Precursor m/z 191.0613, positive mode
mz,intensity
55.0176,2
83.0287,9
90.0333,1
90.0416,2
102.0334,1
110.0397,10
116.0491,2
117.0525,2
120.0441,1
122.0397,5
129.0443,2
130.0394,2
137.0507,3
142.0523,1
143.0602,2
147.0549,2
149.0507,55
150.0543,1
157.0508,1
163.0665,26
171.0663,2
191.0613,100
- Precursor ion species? [M+H-H2O]+
- Neutral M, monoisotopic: 208.0648
- So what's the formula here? C10H9FN2O2
- PRECURSOR_FORMULA: C10H8FN2O+
- What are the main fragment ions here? 163.0665 C9H8FN2+, 149.0507 C8H6FN2+
- Tentative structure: O=C(O)CCc1nc2c(F)cccc2[nH]1
- MS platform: Orbitrap ID-X
- CE: NCE 20/45/60 merged
